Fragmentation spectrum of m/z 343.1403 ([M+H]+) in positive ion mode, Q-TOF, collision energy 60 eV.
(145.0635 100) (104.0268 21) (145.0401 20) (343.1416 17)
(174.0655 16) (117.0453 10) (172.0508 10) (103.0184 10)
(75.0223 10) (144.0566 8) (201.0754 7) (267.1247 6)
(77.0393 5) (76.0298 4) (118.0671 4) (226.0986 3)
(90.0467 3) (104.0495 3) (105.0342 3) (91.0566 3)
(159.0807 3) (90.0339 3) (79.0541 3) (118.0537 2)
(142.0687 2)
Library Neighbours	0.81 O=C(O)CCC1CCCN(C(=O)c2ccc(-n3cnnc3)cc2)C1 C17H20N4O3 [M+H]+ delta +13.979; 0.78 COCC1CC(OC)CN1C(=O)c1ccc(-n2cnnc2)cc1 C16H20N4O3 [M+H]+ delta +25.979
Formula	C17H18N4O4
Rdbe	11
Groups	carboxylic acid, amide, benzene ring, pyrrolidine
Smiles	O=C(c1ccc(-n2cnnc2)cc1)N1CC2COCCC2(C(=O)O)C1
